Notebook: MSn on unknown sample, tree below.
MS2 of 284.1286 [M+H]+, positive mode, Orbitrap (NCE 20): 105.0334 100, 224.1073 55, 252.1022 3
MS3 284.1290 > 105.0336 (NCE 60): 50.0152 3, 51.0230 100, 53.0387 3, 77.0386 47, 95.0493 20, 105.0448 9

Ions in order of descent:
C17H18NO3+ -(C10H13NO2)-> C7H5O+
1. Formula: C17H17NO3
2. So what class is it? Organic acids and derivatives > Carboxylic acids and derivatives > Amino acids, peptides, and analogues
3. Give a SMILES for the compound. COC(=O)C(Cc1ccccc1)NC(=O)c1ccccc1
4. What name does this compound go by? N-Benzoyl-L-Phenylalanine Methyl Ester
